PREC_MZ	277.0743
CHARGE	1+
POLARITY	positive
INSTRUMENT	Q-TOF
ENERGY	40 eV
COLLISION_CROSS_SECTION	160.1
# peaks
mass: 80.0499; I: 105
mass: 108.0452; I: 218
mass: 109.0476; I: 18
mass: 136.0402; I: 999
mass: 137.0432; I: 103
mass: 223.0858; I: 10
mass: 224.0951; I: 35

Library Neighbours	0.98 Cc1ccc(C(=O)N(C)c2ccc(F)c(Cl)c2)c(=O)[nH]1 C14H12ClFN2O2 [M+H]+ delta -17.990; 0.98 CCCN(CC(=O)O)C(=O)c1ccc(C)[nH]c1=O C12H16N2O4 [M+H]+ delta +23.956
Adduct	[M+H]+
Candidate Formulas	C6H15Cl2FN6O (+0.7 ppm), C14H13ClN2O2 (+1.7 ppm), C9H13ClF4N2O (+6.4 ppm), C9H15F3O4S (+9.8 ppm); 46 CHNOPSFCl formulas within 10 ppm
Formula	C14H13ClN2O2
Fragments	136.0402 C7H6NO2+; 108.0452 C6H6NO+; 80.0499 C5H6N+
Groups	amide; benzene ring; pyridine; aryl chloride
Name	N-(2-chloro-3-methylphenyl)-6-methyl-2-oxo-1,2-dihydropyridine-3-carboxamide
Smiles	Cc1ccc(C(=O)Nc2cccc(C)c2Cl)c(=O)[nH]1
